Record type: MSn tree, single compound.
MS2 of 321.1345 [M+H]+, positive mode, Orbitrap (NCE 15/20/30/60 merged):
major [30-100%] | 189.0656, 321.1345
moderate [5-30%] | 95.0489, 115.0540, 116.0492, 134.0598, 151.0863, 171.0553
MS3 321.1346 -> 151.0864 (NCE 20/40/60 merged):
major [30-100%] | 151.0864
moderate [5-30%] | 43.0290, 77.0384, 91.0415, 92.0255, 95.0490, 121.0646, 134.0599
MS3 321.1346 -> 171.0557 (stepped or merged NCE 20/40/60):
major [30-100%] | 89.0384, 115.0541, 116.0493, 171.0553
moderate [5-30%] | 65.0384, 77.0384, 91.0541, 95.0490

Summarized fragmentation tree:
C18H17N4O2+ -(C10H6N2O)-> C8H11N2O+
C18H17N4O2+ -(C8H10N2O)-> C10H7N2O+
Which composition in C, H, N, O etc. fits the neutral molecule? C18H16N4O2. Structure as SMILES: N(=Cc1ccc(OC)cc1)NC(=O)c1cc(-c2ccccc2)n[nH]1.
